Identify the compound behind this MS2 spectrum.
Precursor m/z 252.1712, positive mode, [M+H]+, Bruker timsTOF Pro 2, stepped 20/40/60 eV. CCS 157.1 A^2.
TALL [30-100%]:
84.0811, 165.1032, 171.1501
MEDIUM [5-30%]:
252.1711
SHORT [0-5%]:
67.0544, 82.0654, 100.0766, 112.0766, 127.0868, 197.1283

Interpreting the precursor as [M+H]+ gives M = 252.1712 - 1.0073, i.e. 251.1639 Da.
5 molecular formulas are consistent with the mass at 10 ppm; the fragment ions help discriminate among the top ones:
C13H21N3O2 +2.2 ppm, 100%
C10H22FN3O3 -2.4 ppm, 76%
C8H22ClN7 +5.6 ppm, 96%
Fragment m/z 100.0766 (C5H10NO+) is derivable from C13H21N3O2 only; C8H22ClN7 lacks the atoms for it.
Given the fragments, C13H21N3O2 is the most plausible formula (+2.2 ppm; RDBE 5).
Product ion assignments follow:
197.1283 C10H17N2O2+, loss of C3H5N
171.1501 C9H19N2O+, loss of C4H3NO
165.1032 C9H13N2O+, loss of morpholine (C4H9NO)
84.0811 C5H10N+, loss of C8H12N2O2
82.0654 C5H8N+, loss of C8H14N2O2
For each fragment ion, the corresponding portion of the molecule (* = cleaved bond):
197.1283 *C(=O)N1CCCC1CN1CCOCC1
171.1501 *N1CCCC1CN1CCOCC1
165.1032 *CC1CCCN1C(=O)NCC#C
84.0811 *CC1CCCN1*
With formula C13H21N3O2, the structure that explains the spectrum is C#CCNC(=O)N1CCCC1CN1CCOCC1.
